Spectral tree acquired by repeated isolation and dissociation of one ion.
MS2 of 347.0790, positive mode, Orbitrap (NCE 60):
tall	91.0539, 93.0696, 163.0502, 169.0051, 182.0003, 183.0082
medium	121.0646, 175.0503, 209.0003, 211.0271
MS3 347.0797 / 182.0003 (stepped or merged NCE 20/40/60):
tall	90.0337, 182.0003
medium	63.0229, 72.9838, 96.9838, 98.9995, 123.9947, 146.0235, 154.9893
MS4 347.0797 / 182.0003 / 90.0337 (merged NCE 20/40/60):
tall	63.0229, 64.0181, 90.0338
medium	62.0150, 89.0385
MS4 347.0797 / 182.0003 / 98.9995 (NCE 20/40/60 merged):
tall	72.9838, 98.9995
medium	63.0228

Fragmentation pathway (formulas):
C17H16ClN2O4+, minus C9H11NO2 gives C8H5ClNO2+, minus C3HNO2 gives C5H4Cl+
Q: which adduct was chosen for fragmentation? [M+H]+
Formula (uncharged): C17H15ClN2O4
Propose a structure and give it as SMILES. Cc1ccc(OCC(=O)NN=Cc2cc3c(cc2Cl)OCO3)cc1
